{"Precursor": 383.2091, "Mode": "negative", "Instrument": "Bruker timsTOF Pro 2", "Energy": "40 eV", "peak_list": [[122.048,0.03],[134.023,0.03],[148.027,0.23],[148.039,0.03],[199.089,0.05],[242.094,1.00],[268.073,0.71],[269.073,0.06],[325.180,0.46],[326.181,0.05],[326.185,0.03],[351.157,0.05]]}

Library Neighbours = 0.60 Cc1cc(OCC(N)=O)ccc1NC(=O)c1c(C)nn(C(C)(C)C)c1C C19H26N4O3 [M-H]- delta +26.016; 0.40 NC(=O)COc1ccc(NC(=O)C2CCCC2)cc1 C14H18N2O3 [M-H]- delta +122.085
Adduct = [M-H]-
Neutral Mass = 384.2161
Candidate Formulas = C21H28N4O3 (+0.6 ppm), C20H33ClN2O3 (-4.1 ppm), C19H25FN8 (-5.8 ppm); 59 CHNOPSFCl formulas within 10 ppm
Formula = C21H28N4O3
Groups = amide; methoxy; urea; benzene ring
Smiles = COc1ccc(NC(=O)c2cc(C)n(C3CCCCC3)c2C)cc1NC(N)=O
